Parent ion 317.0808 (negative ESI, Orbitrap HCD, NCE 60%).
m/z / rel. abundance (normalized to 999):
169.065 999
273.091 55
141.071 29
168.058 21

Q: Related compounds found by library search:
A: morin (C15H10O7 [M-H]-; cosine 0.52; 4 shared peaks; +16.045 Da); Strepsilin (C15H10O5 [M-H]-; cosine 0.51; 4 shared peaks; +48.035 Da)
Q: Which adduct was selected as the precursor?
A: [M-H]-
Q: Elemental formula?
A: C20H14O4
Q: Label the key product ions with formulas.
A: 273.091 C19H13O2-; 169.065 C12H9O-
Q: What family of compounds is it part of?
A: Benzenoids > Benzene and substituted derivatives > Benzophenones
Q: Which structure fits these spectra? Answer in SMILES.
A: O=C(O)c1ccccc1C(=O)c1ccc(O)c(-c2ccccc2)c1
Q: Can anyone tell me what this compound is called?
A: Fendizoic acid
